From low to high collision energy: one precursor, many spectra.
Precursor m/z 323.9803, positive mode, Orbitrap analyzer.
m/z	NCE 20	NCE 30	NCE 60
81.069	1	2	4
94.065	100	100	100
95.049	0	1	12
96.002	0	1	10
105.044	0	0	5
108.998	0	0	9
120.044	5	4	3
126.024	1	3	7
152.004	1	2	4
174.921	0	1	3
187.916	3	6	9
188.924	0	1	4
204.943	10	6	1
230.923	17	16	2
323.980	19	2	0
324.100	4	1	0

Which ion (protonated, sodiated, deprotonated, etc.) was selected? [M+H]+. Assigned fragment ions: 230.923 C6H4BrN2OS+, 204.943 C5H6BrN2S+, 94.065 C6H8N+. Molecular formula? C12H10BrN3OS. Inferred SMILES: c1cccc(NC(=O)NN=Cc2ccc(Br)s2)c1.
